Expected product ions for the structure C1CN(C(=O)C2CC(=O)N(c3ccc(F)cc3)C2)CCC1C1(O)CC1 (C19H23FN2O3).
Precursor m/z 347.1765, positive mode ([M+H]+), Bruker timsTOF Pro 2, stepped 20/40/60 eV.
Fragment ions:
<mz>124.056 347.177 224.129 124.113 196.134 142.123 96.037 97.045 95.029 77.039 178.066</mz>
<rel_int>1000 450 366 363 132 95 84 74 58 27 23</rel_int>
CCS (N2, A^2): 187.2
